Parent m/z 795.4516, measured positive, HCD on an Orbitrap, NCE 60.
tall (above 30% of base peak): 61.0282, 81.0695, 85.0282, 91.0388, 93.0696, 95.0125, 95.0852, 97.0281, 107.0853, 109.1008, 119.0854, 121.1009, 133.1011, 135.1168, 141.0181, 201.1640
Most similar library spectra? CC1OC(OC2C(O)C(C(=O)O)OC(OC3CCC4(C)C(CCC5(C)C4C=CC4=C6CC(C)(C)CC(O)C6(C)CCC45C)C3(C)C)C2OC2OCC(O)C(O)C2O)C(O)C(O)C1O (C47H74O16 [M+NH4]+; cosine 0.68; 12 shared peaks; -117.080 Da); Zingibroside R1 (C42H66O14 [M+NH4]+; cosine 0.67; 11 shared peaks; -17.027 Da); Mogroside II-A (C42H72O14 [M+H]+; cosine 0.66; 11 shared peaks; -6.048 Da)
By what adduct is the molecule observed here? [M+H]+
Anyone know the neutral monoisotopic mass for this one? 794.4453
Anyone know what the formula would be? C42H66O14
What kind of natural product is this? Terpenoids / Triterpenoids
Functional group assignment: carboxylic acid, alcohol, glycoside
Structure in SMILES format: CC1(C)CCC2(C(=O)O)CCC3(C)C(=CCC4C5(C)CCC(OC6OC(C(=O)O)C(O)C(OC7OC(CO)C(O)C(O)C7O)C6O)C(C)(C)C5CCC43C)C2C1
Compound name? Calenduloside G
Natural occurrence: Aralia elata, Aralia armata
